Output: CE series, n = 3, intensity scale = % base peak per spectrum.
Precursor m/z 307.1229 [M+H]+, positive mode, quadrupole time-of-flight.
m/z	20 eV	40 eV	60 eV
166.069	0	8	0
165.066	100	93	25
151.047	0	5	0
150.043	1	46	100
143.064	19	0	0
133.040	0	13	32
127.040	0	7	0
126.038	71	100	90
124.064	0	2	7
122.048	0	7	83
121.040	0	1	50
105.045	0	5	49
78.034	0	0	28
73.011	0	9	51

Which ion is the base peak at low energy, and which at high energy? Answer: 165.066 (C8H9N2O2+) and 150.043 (C7H6N2O2+), respectively.
Question: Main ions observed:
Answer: 165.066 C8H9N2O2+; 150.043 C7H6N2O2+; 143.064 C6H11N2S+; 133.040 C7H5N2O+; 126.038 C6H8NS+; 122.048 C6H6N2O+; 121.040 C6H5N2O+; 105.045 C6H5N2+
Question: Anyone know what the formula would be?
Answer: C14H18N4O2S
Question: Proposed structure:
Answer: COc1ccc(NC(=O)NC(C)c2ncc(C)s2)c(C)n1
